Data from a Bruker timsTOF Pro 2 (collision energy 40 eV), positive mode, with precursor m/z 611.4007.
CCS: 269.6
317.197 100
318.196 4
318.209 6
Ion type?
[2M+Na]+
Monoisotopic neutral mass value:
294.2056
What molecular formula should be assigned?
C15H26N4O2
Precursor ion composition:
C30H52N8NaO4+
